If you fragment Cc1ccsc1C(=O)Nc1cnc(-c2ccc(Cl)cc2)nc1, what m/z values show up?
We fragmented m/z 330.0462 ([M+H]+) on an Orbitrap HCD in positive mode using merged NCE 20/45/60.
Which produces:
mz,intensity
97.0104,4
125.0053,80
179.0369,2
186.0662,2
206.0480,8
207.0321,8
232.0274,28
330.0460,100
